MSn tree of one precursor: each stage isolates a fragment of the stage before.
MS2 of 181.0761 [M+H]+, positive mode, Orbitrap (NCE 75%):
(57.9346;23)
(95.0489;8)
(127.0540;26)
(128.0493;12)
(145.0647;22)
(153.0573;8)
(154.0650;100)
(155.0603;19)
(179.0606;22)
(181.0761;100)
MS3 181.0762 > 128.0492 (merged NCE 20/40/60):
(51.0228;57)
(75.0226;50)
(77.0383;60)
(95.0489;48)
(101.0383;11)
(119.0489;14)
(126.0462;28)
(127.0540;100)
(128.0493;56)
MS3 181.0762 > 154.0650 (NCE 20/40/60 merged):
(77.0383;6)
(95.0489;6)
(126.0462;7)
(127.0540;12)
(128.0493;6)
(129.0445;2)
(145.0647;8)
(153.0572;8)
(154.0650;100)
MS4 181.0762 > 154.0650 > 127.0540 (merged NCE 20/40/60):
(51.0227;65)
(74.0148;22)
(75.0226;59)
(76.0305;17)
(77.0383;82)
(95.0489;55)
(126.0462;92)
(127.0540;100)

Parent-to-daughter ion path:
C12H9N2+ -(C3H3N)-> C9H6N+
C12H9N2+ -(CHN)-> C11H8N+ -(CHN)-> C10H7+
- Which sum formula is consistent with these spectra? C12H8N2
- Molecular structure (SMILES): c1cnc2c(c1)ccc1cccnc12
- Which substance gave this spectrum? 1,10-phenanthroline
